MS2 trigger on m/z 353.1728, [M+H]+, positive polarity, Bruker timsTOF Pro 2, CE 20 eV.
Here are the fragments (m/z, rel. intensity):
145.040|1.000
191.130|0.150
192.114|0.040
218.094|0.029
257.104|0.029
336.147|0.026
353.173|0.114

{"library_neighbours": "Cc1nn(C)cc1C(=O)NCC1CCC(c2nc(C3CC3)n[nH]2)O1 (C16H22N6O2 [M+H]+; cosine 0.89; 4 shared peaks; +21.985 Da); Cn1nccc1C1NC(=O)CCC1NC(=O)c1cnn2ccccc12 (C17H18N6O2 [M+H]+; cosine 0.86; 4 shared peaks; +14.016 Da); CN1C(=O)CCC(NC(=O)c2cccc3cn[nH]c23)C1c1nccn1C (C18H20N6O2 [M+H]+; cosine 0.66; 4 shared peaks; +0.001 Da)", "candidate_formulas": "C16H33O2PS2 (-1.2 ppm), C20H23F3O2 (+1.4 ppm), C18H20N6O2 (+2.1 ppm), C15H30ClN2O3P (-7.8 ppm), C13H18F2N10 (-8.2 ppm); 58 CHNOPSFCl formulas within 10 ppm", "formula": "C18H20N6O2", "smiles": "CCn1nccc1C1NC(=O)CCC1NC(=O)c1cnn2ccccc12"}
